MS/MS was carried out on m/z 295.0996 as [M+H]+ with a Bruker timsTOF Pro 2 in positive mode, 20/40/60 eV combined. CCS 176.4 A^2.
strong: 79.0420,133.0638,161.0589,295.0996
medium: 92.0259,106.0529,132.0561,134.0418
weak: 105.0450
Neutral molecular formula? C16H11FN4O. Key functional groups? nitrile; benzene ring; aryl fluoride. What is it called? 3-fluoro-4-{[3-(1H-1,2,4-triazol-1-yl)phenoxy]methyl}benzonitrile. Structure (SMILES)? N#Cc1ccc(COc2cccc(-n3cncn3)c2)c(F)c1.
